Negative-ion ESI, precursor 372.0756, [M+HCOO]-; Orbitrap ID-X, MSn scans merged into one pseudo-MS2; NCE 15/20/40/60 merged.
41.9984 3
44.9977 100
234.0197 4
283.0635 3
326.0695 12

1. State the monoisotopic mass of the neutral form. 327.0775
2. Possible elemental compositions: C17H14ClN3O2 (-0.2 ppm), C16H14N3O3P (+0.4 ppm), C15H10FN5O3 (+1.9 ppm), C10H14ClN9S (-2.3 ppm), C11H14F4N3O2P (+4.3 ppm); 32 CHNOPSFCl formulas within 5 ppm
3. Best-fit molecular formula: C17H14ClN3O2
4. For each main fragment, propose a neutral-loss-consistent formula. 326.0695 C17H13ClN3O2-
5. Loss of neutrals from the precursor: CH2O2 (formic acid from the adduct) to 326.0695
6. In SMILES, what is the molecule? O=C(Cc1cc(-c2ccc(Cl)cc2)on1)NCc1ccccn1
